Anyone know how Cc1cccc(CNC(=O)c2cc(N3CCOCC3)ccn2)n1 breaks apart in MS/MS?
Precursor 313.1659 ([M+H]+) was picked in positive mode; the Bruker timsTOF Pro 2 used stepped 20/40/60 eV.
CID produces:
TALL (above 30% of base peak) | 106.0653, 163.0873, 313.1666
MEDIUM (5-30%) | 77.0386, 79.0542, 295.1558
